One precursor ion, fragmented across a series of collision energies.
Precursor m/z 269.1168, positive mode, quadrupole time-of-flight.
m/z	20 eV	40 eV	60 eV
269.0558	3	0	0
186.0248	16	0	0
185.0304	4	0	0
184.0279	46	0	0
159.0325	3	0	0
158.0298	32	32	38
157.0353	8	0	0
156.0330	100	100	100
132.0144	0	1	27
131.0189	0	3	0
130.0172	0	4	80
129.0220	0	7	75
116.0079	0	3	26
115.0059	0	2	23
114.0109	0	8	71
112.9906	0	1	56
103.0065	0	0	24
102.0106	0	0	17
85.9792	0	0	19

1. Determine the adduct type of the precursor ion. [M+H]+
2. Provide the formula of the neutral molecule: C12H17ClN4O
3. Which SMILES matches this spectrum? CC(Nc1ncc(Cl)cn1)C(=O)NC1CCCC1
